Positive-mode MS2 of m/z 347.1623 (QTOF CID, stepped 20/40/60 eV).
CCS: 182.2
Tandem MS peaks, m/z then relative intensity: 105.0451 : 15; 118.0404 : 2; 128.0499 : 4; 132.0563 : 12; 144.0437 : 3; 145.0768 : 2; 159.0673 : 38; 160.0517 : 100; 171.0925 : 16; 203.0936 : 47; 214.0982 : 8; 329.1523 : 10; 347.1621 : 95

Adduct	[M+H]+
Candidate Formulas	C16H27FN2OS2 (+0.4 ppm), C10H27ClN6O3S (-1.1 ppm), C19H18N6O (+2.4 ppm), C10H25Cl2FN8 (-3.8 ppm), C11H25ClF2N6S (+9.3 ppm); 64 CHNOPSFCl formulas within 10 ppm
Formula	C19H18N6O
Smiles	Cc1nn2cccnc2c1C(=O)NCCNc1ccc2ccccc2n1
